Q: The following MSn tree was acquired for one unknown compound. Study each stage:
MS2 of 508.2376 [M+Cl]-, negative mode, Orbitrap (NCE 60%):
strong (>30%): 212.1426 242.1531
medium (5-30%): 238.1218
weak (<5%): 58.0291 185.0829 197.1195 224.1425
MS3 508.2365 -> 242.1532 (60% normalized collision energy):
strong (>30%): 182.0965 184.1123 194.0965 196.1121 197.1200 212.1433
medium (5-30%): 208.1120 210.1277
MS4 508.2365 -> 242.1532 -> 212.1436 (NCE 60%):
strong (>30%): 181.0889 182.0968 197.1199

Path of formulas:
C29H35ClN3O3- -(C13H15ClN2O2)-> C16H20NO- -(CH2O)-> C15H18N-
FORMULA	C29H35N3O3
SMILES	CCc1cccc2c3c([nH]c12)C(CC)(CC(=O)NCC1CC(=O)N(Cc2ccccc2)C1)OCC3
